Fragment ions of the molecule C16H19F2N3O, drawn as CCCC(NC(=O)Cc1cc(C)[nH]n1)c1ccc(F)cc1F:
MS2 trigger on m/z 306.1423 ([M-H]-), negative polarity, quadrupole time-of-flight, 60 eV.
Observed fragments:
73.009=18
93.015=85
93.046=3
95.062=100
113.021=17
120.057=3
147.061=2
162.036=38
CCS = 173.6
